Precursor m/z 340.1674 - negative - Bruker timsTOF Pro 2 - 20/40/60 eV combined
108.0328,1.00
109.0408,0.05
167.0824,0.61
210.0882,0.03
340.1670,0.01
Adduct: [M-H]-
Formula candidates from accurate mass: C19H23N3O3 (+2.2 ppm), C12H20FN9O2 (+6.7 ppm), C24H23NO (-9.6 ppm); 41 CHNOPSFCl formulas within 10 ppm
Best-fit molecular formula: C19H23N3O3
Proposed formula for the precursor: C19H22N3O3-
Annotate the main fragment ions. 167.0824 C8H11N2O2-; 109.0408 C5H5N2O-; 108.0328 C5H4N2O-
Name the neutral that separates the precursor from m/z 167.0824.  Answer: C11H11NO
Please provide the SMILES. COCCn1cc(NC(=O)NC2(C)Cc3ccccc3C2)ccc1=O
